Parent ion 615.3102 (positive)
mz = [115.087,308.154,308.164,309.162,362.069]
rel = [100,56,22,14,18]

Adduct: [2M+H]+
Formula: C13H20F3N3O2
Precursor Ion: C26H41F6N6O4+
Groups: lactam; urea; trifluoromethyl
Name: 3-(1-methyl-2-oxopyrrolidin-3-yl)-1-[3-(trifluoromethyl)cyclohexyl]urea
Smiles: CN1CCC(NC(=O)NC2CCCC(C(F)(F)F)C2)C1=O
Instrument: Bruker timsTOF Pro 2
Collision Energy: 40 eV
Ccs: 225.3
